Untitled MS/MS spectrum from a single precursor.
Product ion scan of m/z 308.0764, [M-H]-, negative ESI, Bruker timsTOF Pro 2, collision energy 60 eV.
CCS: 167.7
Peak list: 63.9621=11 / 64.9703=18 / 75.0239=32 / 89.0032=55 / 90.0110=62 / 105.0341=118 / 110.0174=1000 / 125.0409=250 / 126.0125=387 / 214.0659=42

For [M-H]- the neutral molecule weighs 308.0764 + 1.0073 = 309.0837.
formula_candidates=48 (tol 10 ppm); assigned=C15H16FNO3S; error=+0.6 ppm; rdbe=8
The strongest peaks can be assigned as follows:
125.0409 C7H6FO-, loss of C8H9NO2S
110.0174 C6H3FO-, loss of C9H12NO2S
105.0341 C7H5O-, loss of C8H10FNO2S
90.0110 C6H2O-, loss of C9H13FNO2S
89.0032 C6HO-, loss of C9H14FNO2S
75.0239 C6H3-, loss of C9H12FNO3S
Matched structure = 4-fluoro-3-methoxy-N-(1-phenylethyl)benzene-1-sulfonamide, C15H16FNO3S, COc1cc(S(=O)(=O)NC(C)c2ccccc2)ccc1F
Be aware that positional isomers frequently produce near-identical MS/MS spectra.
